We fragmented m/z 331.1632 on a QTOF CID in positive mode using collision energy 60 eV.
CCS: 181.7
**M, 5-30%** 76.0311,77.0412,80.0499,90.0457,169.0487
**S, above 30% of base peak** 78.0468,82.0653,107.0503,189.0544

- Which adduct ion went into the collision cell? [M+H]+
- MONOISOTOPIC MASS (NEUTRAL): 330.1555
- Proposed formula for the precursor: C16H22F3N2O2+
- Base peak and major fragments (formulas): 90.0457 C7H6+; 82.0653 C5H8N+; 80.0499 C5H6N+; 78.0468 C6H6+; 76.0311 C6H4+
- Label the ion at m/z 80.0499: C5H6N+
- Fragment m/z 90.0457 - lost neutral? C9H16F3N2O2
- Which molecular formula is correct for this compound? C16H21F3N2O2
- What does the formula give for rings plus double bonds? 6
- Functional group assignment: amide; secondary amine; benzene ring; piperidine; trifluoromethyl
- Structure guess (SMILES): O=C(CC1CCNCC1)NCc1ccc(OCC(F)(F)F)cc1
- Compound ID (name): 2-(piperidin-4-yl)-N-{[4-(2,2,2-trifluoroethoxy)phenyl]methyl}acetamide
